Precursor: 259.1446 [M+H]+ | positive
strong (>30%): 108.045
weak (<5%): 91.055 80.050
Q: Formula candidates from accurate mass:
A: C6H20FN6O2P (+1.5 ppm), C15H18N2O2 (+1.9 ppm), C12H22ClF3 (+4.3 ppm), C8H15FN8O (+7.9 ppm); 13 CHNOPSFCl formulas within 10 ppm
Q: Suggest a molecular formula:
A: C15H18N2O2
Q: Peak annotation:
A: 108.045 C6H6NO+, 80.050 C5H6N+
Q: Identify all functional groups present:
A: amide, alcohol, benzene ring
Q: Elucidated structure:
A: Cc1[nH]ccc1C(=O)NC(CO)Cc1ccccc1
Q: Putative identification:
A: N-(1-hydroxy-3-phenylpropan-2-yl)-2-methyl-1H-pyrrole-3-carboxamide
Q: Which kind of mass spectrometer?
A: Bruker timsTOF Pro 2
Q: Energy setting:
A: 40 eV
Q: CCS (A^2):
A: 158.8
